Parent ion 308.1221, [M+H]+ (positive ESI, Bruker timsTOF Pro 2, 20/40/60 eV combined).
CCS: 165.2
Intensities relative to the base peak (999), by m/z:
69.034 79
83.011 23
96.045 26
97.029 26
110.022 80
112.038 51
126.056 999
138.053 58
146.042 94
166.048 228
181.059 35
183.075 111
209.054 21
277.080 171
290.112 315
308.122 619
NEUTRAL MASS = 307.1144
CANDIDATE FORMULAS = C12H16F3N3O3 (+1.5 ppm), C9H21Cl2F2N5 (+2.0 ppm), C17H22ClNS (-4.3 ppm), C13H23FNO2PS (-7.5 ppm), C18H14FN3O (+8.9 ppm); 37 CHNOPSFCl formulas within 10 ppm
FORMULA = C12H16F3N3O3
FRAGMENTS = 290.112 C12H15F3N3O2+; 277.080 C11H12F3N2O3+; 166.048 C6H7F3NO+
SMILES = CNC(=O)C1(C(=O)NC2CCN(CC(F)(F)F)C2=O)CC1
